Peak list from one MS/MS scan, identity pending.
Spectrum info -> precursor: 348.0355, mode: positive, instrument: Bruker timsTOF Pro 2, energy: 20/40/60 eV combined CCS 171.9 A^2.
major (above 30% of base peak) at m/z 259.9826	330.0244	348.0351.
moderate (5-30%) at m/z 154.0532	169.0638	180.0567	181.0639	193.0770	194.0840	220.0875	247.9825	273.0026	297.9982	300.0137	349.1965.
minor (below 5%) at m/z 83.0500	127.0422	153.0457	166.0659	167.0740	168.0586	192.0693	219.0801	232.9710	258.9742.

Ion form [M+H]+; neutral M computed as 348.0355 - 1.0073 = 347.0282.
Allowing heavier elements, C15H14BrN3O2 fits at +3.7 ppm (RDBE 10).
Subformula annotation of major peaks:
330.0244 C15H13BrN3O+, loss of water (H2O)
300.0137 C14H11BrN3+, loss of CH4O2
273.0026 C13H10BrN2+, loss of C2H5NO2
259.9826 C11H7BrN3+, loss of C4H8O2
247.9825 C10H7BrN3+, loss of C5H8O2
Annotated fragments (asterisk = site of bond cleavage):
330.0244 *C1(CNc2c(C#N)cnc3c(Br)cccc23)CCOC1
259.9826 *CNc1c(C#N)cnc2c(Br)cccc12
247.9825 *Nc1c(C#N)cnc2c(Br)cccc12
Compound: N#Cc1cnc2c(Br)cccc2c1NCC1(O)CCOC1; Formula: C15H14BrN3O2
Spatial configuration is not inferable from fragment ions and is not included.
